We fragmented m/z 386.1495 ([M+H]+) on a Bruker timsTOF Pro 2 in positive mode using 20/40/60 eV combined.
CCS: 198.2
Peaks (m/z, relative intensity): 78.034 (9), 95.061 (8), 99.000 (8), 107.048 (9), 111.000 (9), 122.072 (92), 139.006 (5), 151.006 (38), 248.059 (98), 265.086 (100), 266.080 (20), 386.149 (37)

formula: C18H20ClN7O
groups: amide, benzene ring, aryl chloride
smiles: CCCc1nc(C(=O)NC2(c3nnc[nH]3)CCC2)nn1-c1ccccc1Cl
